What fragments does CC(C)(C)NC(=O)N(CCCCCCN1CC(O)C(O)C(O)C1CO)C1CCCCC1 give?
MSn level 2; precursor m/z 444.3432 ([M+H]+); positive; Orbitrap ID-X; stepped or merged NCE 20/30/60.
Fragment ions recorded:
100.1122   100 C6H14N+
345.2748   74 C18H37N2O4+
55.0543   61 C4H7+
182.1906   60 C12H24N+
83.0856   48 C6H11+
444.3435   25 C23H46N3O5+
98.0965   23 C6H12N+
227.1397   12
371.2540   9 C19H35N2O5+
155.1181   7 C8H15N2O+
112.1122   7 C7H14N+
180.1749   6 C12H22N+
166.1231   6 C10H16NO+
183.1497   6 C10H19N2O+
246.1703   6 C12H24NO4+
291.2436   5 C18H31N2O+
